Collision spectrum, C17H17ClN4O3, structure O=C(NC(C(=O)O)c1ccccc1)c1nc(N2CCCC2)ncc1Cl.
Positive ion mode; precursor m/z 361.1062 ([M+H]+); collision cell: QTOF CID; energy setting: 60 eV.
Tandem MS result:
# m/z  intensité  attribution
77.040  12  C6H5+
79.055  20  C6H7+
85.980  9
87.996  6
97.077  4
100.991  2
107.050  8  C7H7O+
112.991  21  C4H2ClN2+
128.002  14  C4H3ClN3+
140.002  100  C5H3ClN3+
147.080  4
153.022  6  C7H6ClN2+
154.018  3  C6H5ClN3+
182.049  47  C8H9ClN3+
